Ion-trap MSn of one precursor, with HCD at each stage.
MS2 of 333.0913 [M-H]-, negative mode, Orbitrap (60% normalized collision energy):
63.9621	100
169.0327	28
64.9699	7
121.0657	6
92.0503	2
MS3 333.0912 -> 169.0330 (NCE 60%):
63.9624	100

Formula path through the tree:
C16H17N2O4S- -(C8H8N2O2)-> C8H9O2S-
Question: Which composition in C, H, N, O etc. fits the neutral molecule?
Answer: C16H18N2O4S
Question: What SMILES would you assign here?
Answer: CCc1ccccc1S(=O)(=O)N(CC(=O)O)Cc1cccnc1
